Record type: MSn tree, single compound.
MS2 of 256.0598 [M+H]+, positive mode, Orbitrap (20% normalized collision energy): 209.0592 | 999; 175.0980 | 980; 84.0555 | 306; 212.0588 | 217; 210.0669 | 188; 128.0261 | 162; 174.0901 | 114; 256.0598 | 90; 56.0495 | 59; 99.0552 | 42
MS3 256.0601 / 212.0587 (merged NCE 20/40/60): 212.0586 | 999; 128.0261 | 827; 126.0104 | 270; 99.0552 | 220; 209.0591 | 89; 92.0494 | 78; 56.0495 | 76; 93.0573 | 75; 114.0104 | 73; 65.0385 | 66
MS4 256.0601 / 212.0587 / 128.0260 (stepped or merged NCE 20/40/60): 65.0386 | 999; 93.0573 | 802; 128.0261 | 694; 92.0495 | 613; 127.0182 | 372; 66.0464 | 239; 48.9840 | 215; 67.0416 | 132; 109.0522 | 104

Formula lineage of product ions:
C9H11ClN5O2+, minus N2O gives C9H11ClN3O+, minus C3H4N2O gives C6H7ClN+
1. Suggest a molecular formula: C9H10ClN5O2
2. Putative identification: Imidacloprid
3. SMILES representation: O=[N+]([O-])NC1=NCCN1Cc1ccc(Cl)nc1
